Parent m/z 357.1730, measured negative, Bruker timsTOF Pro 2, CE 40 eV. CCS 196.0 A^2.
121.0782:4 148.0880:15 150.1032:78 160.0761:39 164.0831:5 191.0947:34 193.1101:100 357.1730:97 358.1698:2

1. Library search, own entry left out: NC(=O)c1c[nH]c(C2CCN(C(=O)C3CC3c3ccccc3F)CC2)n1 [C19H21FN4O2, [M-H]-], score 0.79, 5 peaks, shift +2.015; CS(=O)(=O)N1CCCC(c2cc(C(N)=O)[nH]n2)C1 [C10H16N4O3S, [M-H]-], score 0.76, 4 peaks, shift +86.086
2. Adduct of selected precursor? [M-H]-
3. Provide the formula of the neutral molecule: C19H23FN4O2
4. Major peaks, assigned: 164.0831 C8H10N3O-; 160.0761 C10H10NO-; 150.1032 C8H12N3-; 148.0880 C8H10N3-
5. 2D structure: CC(Cc1ccccc1F)C(=O)N1CCC(c2nc(C(N)=O)c[nH]2)CC1
